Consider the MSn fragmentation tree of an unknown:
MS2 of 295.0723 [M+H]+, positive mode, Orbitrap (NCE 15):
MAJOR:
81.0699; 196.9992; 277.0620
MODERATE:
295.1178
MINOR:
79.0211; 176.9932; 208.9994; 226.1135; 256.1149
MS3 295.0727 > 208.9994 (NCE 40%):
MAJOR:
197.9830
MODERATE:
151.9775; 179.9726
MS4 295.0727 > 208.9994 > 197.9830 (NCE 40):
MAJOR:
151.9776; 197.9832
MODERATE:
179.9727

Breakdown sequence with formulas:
C11H14F3N2O2S+ -(C5H10O)-> C6H4F3N2OS+
What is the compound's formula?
C11H13F3N2O2S
Annotated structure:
O=C(NCC1(O)CCCC1)c1ncsc1C(F)(F)F
